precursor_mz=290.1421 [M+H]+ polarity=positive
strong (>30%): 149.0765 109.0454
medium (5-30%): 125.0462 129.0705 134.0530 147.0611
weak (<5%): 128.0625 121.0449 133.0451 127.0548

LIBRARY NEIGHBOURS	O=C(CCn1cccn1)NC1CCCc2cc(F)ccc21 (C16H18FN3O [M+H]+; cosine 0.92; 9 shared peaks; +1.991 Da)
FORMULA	C14H16FN5O
SMILES	O=C(CCc1nn[nH]n1)N1CCCC1c1cccc(F)c1
INSTRUMENT	Bruker timsTOF Pro 2
COLLISION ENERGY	40 eV
CCS	166.8
